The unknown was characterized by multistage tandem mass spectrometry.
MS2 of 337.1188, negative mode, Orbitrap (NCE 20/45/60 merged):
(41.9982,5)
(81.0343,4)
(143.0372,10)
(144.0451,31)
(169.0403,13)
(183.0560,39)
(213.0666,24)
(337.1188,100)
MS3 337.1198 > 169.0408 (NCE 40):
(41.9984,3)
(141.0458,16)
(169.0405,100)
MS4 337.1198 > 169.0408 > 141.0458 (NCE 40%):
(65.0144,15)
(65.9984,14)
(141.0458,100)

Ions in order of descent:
C19H17N2O4- -(C9H12O3)-> C10H5N2O- -(CO)-> C9H5N2-
ADDUCT	[M-H]-
FORMULA	C19H18N2O4
SMILES	Cc1ccc(C2COCCN2C(=O)c2c[nH]c(=O)c3ccccc23)o1
